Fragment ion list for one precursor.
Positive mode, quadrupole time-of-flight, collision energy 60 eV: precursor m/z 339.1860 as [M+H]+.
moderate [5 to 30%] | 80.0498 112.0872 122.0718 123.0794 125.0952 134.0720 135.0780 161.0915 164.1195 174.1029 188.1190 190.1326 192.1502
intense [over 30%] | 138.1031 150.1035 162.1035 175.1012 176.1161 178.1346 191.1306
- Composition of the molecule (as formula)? C16H26N4O2S
- Can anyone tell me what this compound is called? rac-5-[(3R,4R)-1-(but-3-ene-1-sulfonyl)-4-cyclopropylpyrrolidin-3-yl]-3-(propan-2-yl)-1H-1,2,4-triazole
- What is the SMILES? C=CCCS(=O)(=O)N1CC(c2nc(C(C)C)n[nH]2)C(C2CC2)C1
